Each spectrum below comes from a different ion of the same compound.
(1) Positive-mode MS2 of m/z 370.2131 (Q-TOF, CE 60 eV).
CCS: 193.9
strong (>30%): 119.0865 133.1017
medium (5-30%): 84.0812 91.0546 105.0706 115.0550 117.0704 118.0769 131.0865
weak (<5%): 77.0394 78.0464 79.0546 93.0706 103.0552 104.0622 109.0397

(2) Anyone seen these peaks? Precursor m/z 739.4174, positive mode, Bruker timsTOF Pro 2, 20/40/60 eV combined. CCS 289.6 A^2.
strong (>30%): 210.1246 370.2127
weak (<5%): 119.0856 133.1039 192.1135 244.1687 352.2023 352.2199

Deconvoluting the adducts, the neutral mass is 369.2058 from 370.2131 as [M+H]+, 369.2051 from 739.4174 as [2M+H]+.
Formula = C21H27N3O3
Fragments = from the [2M+H]+ precursor, 370.2127 C21H28N3O3+; 210.1246 C10H16N3O2+
Smiles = Cc1cc(C)cc(CCC(=O)N2CCC(n3ncc(C(=O)O)c3C)CC2)c1
